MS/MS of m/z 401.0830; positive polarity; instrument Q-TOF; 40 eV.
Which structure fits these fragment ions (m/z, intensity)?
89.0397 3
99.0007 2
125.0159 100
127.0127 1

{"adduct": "[M+H]+", "formula": "C21H18Cl2N2O2", "groups": "amide; benzene ring; pyridine; aryl chloride", "smiles": "CN(Cc1ccc(Cl)cc1)C(=O)c1ccc(=O)n(Cc2ccccc2Cl)c1"}
